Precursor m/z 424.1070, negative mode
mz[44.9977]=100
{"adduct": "[M+HCOO]-", "formula": "C21H18ClN3O2", "groups": "alcohol, benzene ring, pyrazole, aryl chloride", "smiles": "Cc1ccccc1-c1cc2c(=O)n(CC(O)c3ccc(Cl)cc3)ccn2n1", "instrument": "Orbitrap ID-X", "collision_energy": "20% (normalized)"}
